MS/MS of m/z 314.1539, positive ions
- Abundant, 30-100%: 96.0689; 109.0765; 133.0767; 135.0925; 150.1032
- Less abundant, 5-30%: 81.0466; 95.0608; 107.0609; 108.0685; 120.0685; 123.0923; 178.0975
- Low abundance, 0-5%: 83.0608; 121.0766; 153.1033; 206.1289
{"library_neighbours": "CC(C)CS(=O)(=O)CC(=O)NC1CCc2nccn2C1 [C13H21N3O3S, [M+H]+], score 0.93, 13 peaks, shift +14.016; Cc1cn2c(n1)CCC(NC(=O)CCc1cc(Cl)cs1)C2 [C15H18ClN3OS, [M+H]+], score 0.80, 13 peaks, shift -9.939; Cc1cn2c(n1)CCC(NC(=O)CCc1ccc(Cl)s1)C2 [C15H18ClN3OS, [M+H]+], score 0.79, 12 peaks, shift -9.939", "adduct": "[M+H]+", "formula": "C14H23N3O3S", "fragments": "150.1032 C8H12N3+; 135.0925 C8H11N2+; 133.0767 C8H9N2+; 109.0765 C6H9N2+; 108.0685 C6H8N2+; 107.0609 C6H7N2+; 96.0689 C5H8N2+; 95.0608 C5H7N2+", "smiles": "CCCS(=O)(=O)C(C)C(=O)NC1CCc2nc(C)cn2C1", "instrument": "Bruker timsTOF Pro 2", "collision_energy": "60 eV", "ccs": "165.7"}
